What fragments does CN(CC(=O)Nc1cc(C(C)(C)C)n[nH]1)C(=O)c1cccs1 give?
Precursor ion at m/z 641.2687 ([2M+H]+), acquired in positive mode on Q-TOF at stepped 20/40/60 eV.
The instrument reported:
110.9904 (48), 154.0325 (45), 182.0273 (100)
Ion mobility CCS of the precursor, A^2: 261.0
